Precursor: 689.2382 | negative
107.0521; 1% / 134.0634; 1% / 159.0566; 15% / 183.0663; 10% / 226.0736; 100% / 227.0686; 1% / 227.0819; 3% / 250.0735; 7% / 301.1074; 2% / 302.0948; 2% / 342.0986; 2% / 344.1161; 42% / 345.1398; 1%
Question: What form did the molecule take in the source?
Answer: [2M-H]-
Question: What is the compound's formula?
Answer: C19H15N5O2
Question: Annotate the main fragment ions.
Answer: 344.1161 C19H14N5O2-, 250.0735 C13H8N5O-, 226.0736 C11H8N5O-
Question: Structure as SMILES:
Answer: O=c1[nH]c(NC2COc3ccccc32)nc2c1cnn2-c1ccccc1
Question: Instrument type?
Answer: Bruker timsTOF Pro 2
Question: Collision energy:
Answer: 60 eV
Question: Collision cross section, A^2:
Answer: 271.7
